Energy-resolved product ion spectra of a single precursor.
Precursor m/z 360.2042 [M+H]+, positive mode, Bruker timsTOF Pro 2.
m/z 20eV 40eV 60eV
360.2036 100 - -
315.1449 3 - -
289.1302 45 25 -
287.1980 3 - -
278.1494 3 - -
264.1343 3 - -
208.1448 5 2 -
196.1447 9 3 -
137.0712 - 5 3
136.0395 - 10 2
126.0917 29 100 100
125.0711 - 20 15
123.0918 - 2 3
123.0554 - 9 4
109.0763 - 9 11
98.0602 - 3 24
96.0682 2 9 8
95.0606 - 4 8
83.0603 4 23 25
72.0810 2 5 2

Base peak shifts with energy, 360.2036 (C18H26N5O3+) first, then 126.0917 (C7H12NO+) at the top of the ramp.
Fragments: 289.1302 C14H17N4O3+; 126.0917 C7H12NO+; 125.0711 C6H9N2O+; 109.0763 C6H9N2+; 98.0602 C5H8NO+; 83.0603 C4H7N2+
Formula: C18H25N5O3
Smiles: c1(C(=O)NCC2OCCN(CC)C2c2cncn2C)conc1C1CC1
